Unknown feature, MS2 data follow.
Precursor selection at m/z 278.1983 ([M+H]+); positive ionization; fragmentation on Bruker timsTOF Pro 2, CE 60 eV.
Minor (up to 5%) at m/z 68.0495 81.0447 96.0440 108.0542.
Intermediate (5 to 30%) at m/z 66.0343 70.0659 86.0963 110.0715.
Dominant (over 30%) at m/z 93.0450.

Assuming [M+H]+, what neutral mass results? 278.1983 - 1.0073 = 277.1910 Da.
Filtering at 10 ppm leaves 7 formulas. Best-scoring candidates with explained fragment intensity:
C11H24FN5O2 -1.4 ppm, 21%
C14H23N5O +2.8 ppm, 100%
C12H28N3O2P -3.2 ppm, 21%
C11H27N5OS -9.4 ppm, 21%
Of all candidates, C14H23N5O explains the product ions best (+2.8 ppm, RDBE 6).
Main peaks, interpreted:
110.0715 C5H8N3+, loss of C9H16N2O
93.0450 C5H5N2+, loss of C9H19N3O
86.0963 C5H12N+, loss of C9H12N4O
81.0447 C4H5N2+, loss of C10H19N3O
70.0659 C4H8N+, loss of C10H16N4O
68.0495 C4H6N+, loss of C10H18N4O
66.0343 C4H4N+, loss of C10H20N4O
Fragment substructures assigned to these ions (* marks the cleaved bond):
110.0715 *NCc1cnccn1
93.0450 *Cc1cnccn1
86.0963 *CN(*)C(C)(C)C
81.0447 *c1cnccn1
Formula C14H23N5O - structure CC(C)(C)N1CCC1CNC(=O)NCc1cnccn1.
Isomeric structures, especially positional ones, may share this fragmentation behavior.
